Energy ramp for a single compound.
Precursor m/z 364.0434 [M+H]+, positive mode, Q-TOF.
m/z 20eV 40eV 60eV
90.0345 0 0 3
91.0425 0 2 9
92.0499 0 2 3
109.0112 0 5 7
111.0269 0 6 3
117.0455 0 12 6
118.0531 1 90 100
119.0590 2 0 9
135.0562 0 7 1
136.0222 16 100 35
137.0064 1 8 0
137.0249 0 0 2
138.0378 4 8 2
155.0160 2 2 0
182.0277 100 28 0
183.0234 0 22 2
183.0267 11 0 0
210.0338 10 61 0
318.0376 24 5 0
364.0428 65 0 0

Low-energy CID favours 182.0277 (C8H8NO2S+), whereas high-energy CID favours 118.0531 (C7H6N2+).
Fragments: 318.0376 C14H12N3O2S2+, 210.0338 C8H8N3O2S+, 182.0277 C8H8NO2S+, 136.0222 C7H6NS+, 118.0531 C7H6N2+, 117.0455 C7H5N2+
Formula: C15H13N3O4S2
Name: 5-[(5-cyano-6-methylpyridin-3-yl)sulfonyl]-4H,5H,6H,7H-thieno[3,2-c]pyridine-4-carboxylic acid
Smiles: Cc1ncc(S(=O)(=O)N2CCc3sccc3C2C(=O)O)cc1C#N
